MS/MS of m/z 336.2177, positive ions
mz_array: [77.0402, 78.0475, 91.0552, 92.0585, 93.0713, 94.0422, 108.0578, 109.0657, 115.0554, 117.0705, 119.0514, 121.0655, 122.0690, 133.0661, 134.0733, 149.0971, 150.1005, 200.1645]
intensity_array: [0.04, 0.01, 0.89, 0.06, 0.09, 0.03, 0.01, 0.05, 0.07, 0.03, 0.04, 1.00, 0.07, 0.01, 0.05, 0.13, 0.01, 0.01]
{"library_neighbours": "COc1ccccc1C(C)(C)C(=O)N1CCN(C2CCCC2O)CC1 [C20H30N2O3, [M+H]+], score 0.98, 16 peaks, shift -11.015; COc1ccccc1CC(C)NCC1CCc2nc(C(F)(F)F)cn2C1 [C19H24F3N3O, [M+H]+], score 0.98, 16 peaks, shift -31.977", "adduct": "[M+H]+", "formula": "C19H29NO4", "fragments": "149.0971 C10H13O+, 121.0655 C8H9O+, 115.0554 C9H7+, 93.0713 C7H9+, 91.0552 C7H7+", "diagnostic_ions": "77.0402 = phenyl", "groups": "amide, methoxy, benzene ring, morpholine", "smiles": "COCC1CN(C(=O)C(C)(C)c2ccccc2OC)CC(C)(C)O1", "instrument": "Bruker timsTOF Pro 2", "collision_energy": "60 eV", "ccs": "175.3"}
